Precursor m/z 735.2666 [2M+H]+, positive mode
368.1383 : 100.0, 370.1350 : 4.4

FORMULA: C17H22ClN3O4
INSTRUMENT: Bruker timsTOF Pro 2
COLLISION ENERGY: 20 eV
CCS: 259.5
